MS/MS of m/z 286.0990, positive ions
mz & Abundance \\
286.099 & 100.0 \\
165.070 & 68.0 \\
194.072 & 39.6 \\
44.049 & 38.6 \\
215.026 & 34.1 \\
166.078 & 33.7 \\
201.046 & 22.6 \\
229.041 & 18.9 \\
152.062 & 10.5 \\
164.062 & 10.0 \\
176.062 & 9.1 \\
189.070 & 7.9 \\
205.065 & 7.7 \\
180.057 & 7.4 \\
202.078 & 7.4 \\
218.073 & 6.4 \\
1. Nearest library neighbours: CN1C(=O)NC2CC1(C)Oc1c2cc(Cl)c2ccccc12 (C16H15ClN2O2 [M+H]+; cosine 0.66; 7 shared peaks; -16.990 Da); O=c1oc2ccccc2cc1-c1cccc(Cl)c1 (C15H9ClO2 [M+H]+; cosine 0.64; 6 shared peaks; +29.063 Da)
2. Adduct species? [M+H]+
3. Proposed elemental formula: C17H16ClNO
4. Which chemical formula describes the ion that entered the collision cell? C17H17ClNO+
5. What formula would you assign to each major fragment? 229.041 C14H10ClO+, 215.026 C13H8ClO+, 201.046 C13H10Cl+, 194.072 C11H13ClN+, 166.078 C13H10+, 165.070 C13H9+, 152.062 C12H8+, 44.049 C2H6N+
6. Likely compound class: Organoheterocyclic compounds > Benzoxepines > Dibenzoxepines
7. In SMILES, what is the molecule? CN1CC2c3ccccc3Oc3ccc(Cl)cc3C2C1
8. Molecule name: Asenapine
9. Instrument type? Orbitrap ID-X, MSn scans merged into one pseudo-MS2
10. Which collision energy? NCE 20/40/45/60 merged
